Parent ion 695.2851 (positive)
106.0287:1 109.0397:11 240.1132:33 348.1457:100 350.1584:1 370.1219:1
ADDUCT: [2M+H]+
FORMULA: C19H17N5O2
FRAGMENTS: 348.1457 C19H18N5O2+, 240.1132 C14H14N3O+, 109.0397 C5H5N2O+
GROUPS: amide; benzene ring; pyridine; pyrazole
SMILES: Cc1cc(C(=O)Nc2ccc3c(c2)CCN3C(=O)c2cccnc2)[nH]n1
INSTRUMENT: Bruker timsTOF Pro 2
COLLISION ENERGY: 40 eV
CCS: 268.4
